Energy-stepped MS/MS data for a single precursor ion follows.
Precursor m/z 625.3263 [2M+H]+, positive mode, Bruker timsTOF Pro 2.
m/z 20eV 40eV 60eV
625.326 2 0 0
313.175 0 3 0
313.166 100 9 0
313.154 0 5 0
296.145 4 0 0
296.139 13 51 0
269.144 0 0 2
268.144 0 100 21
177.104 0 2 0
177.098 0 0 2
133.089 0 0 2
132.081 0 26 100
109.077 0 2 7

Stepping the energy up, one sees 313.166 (C17H21N4O2+) lose its lead to 132.081 (C9H10N+).
- What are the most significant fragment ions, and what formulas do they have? 313.166 C17H21N4O2+; 296.139 C17H18N3O2+; 268.144 C16H18N3O+; 132.081 C9H10N+
- Suggest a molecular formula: C17H20N4O2
- Report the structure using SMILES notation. n1[nH]c(C)c(CC(=O)N2CCc3ccccc3C2C(N)=O)c1C
- Name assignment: 2-[2-(3,5-dimethyl-1H-pyrazol-4-yl)acetyl]-1,2,3,4-tetrahydroisoquinoline-1-carboxamide
